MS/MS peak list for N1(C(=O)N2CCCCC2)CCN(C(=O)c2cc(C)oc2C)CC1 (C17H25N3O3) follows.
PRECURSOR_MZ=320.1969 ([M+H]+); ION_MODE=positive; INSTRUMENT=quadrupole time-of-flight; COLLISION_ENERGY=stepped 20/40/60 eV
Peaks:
81.0339 [6]
112.0761 [69]
123.0444 [100]
224.1396 [4]
235.1084 [2]
320.1972 [33]
CCS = 172.1
